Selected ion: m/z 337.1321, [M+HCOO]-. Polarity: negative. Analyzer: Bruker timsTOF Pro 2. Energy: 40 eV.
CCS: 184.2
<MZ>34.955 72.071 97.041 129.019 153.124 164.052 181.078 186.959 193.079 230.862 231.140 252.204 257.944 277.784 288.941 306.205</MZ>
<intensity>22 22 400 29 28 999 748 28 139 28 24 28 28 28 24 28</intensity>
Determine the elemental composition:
C14H17FN4O2
Enter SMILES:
Cc1noc(CCNC(=O)NC(C)c2ccc(F)cc2)n1
